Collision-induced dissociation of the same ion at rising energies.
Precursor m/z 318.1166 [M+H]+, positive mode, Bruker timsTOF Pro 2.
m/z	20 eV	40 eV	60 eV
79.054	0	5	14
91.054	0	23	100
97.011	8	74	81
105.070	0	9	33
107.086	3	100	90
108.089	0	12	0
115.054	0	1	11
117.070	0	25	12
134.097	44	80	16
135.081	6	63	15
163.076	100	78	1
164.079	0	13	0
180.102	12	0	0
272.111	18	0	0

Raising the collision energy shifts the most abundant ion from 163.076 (C10H11O2+) to 91.054 (C7H7+).
FRAGMENTS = 272.111 C16H18NOS+; 180.102 C10H14NO2+; 163.076 C10H11O2+; 135.081 C9H11O+; 134.097 C9H12N+; 117.070 C9H9+; 115.054 C9H7+; 107.086 C8H11+
FORMULA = C17H19NO3S
SMILES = Cc1ccc(C(NC(=O)CCc2cccs2)C(=O)O)cc1C
NAME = 2-(3,4-dimethylphenyl)-2-[3-(thiophen-2-yl)propanamido]acetic acid
